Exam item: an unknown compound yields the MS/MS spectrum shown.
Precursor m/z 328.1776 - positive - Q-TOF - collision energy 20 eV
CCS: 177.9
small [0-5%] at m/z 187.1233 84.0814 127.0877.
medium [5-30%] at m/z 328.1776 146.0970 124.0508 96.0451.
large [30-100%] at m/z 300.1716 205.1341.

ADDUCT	[M+H]+
FORMULA	C17H21N5O2
SMILES	CN(C(=O)Cc1cnnn1C)C1CCCN(c2ccccc2)C1=O
